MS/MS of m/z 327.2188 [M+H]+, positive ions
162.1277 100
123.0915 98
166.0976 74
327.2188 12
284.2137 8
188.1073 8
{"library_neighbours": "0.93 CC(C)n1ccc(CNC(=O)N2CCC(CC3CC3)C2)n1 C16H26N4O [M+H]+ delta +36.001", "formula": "C19H26N4O", "fragments": "188.1073 C12H14NO+, 166.0976 C8H12N3O+, 162.1277 C11H16N+, 123.0915 C7H11N2+", "smiles": "CCc1ccc2c(c1)CCN(C(=O)NCc1ccn(C(C)C)n1)C2", "instrument": "Orbitrap ID-X", "collision_energy": "NCE 20"}
